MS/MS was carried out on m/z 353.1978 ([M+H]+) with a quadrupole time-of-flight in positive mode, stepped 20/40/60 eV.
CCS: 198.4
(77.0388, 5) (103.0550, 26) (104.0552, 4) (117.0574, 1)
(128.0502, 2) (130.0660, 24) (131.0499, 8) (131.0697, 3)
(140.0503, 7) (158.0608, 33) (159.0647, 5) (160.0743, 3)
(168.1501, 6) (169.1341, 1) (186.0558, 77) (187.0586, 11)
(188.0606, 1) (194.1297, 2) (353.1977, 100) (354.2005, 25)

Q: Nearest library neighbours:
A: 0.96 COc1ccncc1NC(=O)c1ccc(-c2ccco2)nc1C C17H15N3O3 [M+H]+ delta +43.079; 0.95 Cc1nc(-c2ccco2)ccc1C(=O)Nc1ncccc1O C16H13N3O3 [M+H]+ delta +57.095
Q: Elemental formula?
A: C20H24N4O2
Q: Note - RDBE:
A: 11
Q: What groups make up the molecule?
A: amide, pyridine, furan, pyrazole
Q: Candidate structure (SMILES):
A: Cc1nc(-c2ccco2)ccc1C(=O)Nc1cc(CC(C)(C)C)nn1C
